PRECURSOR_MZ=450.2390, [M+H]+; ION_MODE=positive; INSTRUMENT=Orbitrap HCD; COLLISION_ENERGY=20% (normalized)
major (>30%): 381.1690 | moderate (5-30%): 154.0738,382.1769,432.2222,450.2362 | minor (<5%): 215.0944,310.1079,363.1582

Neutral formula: C26H31N3O4
Fragment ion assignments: 382.1769 C21H24N3O4+, 381.1690 C21H23N3O4+, 154.0738 C7H10N2O2+
Structural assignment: C=CC(C)(C)C1(CC2NC(=O)C3CCCN3C2=O)C(=O)Nc2cc3c(cc21)C=CC(C)(C)O3
Name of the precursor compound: Asperversiamide H
Organisms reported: Aspergillus versicolor
